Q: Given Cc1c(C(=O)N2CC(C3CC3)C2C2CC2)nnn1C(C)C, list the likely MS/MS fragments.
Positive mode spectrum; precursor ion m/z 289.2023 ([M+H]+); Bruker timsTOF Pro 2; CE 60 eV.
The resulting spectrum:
77.039 = 100 C6H5+; 79.054 = 27 C6H7+; 84.081 = 37 C5H10N+; 91.055 = 33 C7H7+; 93.070 = 9 C7H9+; 96.081 = 4 C6H10N+; 105.071 = 2 C8H9+; 110.035 = 60 C4H4N3O+; 115.055 = 2; 152.082 = 4 C7H10N3O+.
